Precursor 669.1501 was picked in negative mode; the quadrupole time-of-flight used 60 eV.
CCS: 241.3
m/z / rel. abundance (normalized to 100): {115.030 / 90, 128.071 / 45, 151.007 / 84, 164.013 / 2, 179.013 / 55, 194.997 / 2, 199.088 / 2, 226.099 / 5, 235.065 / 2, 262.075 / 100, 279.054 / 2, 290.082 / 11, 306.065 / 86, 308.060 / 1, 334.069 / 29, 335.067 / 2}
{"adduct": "[2M-H]-", "neutral_mass": "335.0785", "precursor_ion": "C28H27Cl2N10O6-", "fragments": "179.013 C7H4ClN4-; 128.071 C6H10NO2-", "formula": "C14H14ClN5O3", "rdbe": "10", "groups": "carboxylic acid, amide, benzene ring, piperidine, aryl chloride", "smiles": "O=C(O)C1CCCN(C(=O)c2ccc(-n3cnnn3)cc2Cl)C1"}
